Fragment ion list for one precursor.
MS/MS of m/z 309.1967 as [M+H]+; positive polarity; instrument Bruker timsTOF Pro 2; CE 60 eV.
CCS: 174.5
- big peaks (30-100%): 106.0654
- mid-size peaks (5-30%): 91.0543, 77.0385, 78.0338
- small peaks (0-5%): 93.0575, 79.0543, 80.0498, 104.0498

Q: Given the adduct [M+H]+, what is the neutral mass? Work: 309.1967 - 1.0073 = 308.1894 Da.
Mass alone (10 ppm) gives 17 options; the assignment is C20H24N2O, error +1.8 ppm, RDBE 10.
Reading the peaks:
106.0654 C7H8N+, loss of C13H17NO
93.0575 C6H7N+, loss of C14H18NO
91.0543 C7H7+, loss of C13H18N2O; benzyl/tropylium
79.0543 C6H7+, loss of C14H18N2O
78.0338 C5H4N+, loss of C15H21NO
77.0385 C6H5+, loss of C14H20N2O; phenyl
Fragment-to-structure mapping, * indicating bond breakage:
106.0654 *CCc1ccncc1
93.0575 *Cc1ccncc1
91.0543 *Cc1ccccc1
79.0543 *c1ccccc1
The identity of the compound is O=C(CCc1ccncc1)NC1CCCC1Cc1ccccc1, formula C20H24N2O.
The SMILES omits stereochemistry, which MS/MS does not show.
